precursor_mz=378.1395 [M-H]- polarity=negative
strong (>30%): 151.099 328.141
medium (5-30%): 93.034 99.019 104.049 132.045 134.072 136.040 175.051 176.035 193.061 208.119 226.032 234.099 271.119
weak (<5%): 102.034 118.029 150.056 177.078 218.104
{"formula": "C17H19F2N5O3", "smiles": "C1CCCN(C(=O)CNC(=O)c2ccccc2OC(F)F)C1c1nc[nH]n1", "instrument": "Bruker timsTOF Pro 2", "collision_energy": "40 eV", "ccs": "190.3"}
